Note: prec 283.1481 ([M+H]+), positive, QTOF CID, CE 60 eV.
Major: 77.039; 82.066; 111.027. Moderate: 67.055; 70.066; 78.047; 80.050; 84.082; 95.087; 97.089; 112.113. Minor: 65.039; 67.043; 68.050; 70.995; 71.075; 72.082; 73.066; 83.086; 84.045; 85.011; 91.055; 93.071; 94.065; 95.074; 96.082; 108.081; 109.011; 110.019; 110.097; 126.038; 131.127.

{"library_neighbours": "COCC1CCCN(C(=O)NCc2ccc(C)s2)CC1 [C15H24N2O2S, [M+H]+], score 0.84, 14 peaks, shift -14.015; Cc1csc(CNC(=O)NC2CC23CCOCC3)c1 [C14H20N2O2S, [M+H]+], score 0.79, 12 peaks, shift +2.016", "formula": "C14H22N2O2S", "fragments": "112.113 C7H14N+, 111.027 C6H7S+, 95.087 C7H11+, 82.066 C5H8N+, 80.050 C5H6N+, 78.047 C6H6+, 70.066 C4H8N+, 67.055 C5H7+", "rdbe": "5", "smiles": "CC1CN(C(=O)NCCc2ccsc2)CC(C)(C)O1"}
